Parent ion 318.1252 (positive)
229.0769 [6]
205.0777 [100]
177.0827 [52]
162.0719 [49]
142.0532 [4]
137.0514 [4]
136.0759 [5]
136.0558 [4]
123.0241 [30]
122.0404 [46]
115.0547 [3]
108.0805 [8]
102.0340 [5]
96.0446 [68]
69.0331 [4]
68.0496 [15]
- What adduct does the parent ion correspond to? [M+H]+
- MolecularFormula: C16H16FN3O3
- Formula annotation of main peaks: 205.0777 C11H10FN2O+, 177.0827 C10H10FN2+, 108.0805 C7H10N+, 96.0446 C5H6NO+, 68.0496 C4H6N+
- Predicted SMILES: C=CC(O)C(=O)N1CC(C)(c2nnc(-c3ccccc3F)o2)C1
- Which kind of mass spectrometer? Bruker timsTOF Pro 2
- Collision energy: 40 eV
- Collision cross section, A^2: 176.6
